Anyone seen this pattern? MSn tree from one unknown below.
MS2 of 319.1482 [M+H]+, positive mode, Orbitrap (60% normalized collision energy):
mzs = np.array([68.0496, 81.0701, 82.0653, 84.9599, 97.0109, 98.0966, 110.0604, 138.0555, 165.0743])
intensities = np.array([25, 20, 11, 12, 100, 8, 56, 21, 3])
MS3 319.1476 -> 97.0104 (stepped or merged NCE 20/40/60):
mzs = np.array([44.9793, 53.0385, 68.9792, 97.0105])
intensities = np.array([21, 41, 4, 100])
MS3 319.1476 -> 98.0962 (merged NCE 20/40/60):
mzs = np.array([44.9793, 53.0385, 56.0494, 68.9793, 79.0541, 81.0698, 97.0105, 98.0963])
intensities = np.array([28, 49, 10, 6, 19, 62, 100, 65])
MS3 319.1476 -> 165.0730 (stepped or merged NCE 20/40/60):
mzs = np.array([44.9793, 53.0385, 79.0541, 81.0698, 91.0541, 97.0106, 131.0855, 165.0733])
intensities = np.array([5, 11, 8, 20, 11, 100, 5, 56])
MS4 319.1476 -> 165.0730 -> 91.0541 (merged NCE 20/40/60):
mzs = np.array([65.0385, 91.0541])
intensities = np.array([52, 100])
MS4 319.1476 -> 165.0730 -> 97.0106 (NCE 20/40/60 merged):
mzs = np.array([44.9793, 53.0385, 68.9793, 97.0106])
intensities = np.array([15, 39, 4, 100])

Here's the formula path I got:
C17H23N2O2S+ -(C12H18N2O2)-> C5H5S+
C17H23N2O2S+ -(C11H11NO2S)-> C6H12N+
C17H23N2O2S+ -(C7H10N2O2)-> C10H13S+ -(C5H8)-> C5H5S+
Question: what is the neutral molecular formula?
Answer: C17H22N2O2S
Question: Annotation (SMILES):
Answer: Cc1noc(C)c1CC(=O)NCC1(c2cccs2)CCCC1
